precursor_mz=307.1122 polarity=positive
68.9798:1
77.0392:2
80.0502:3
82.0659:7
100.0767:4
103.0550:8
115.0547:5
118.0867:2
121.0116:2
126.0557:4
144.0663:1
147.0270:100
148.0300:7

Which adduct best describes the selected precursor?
[M+H]+
Theoretical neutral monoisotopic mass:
306.1038
Formula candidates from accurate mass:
C13H12F2N6O (+2.8 ppm), C15H18N2O3S (+3.6 ppm), C8H21ClFN4O3P (+8.3 ppm), C17H19ClO3 (+8.7 ppm); 55 CHNOPSFCl formulas within 10 ppm
Composition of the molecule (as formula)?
C15H18N2O3S
Peak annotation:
147.0270 C9H7S+; 126.0557 C6H8NO2+; 100.0767 C5H10NO+; 82.0659 C5H8N+
Rings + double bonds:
8
Structural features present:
alcohol; urea; benzene ring; pyrrolidine; thiophene
Compound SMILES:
O=C(NCc1cc2ccccc2s1)N1CC(O)CC1CO
Instrument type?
Bruker timsTOF Pro 2
Collision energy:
60 eV
Collision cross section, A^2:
174.7
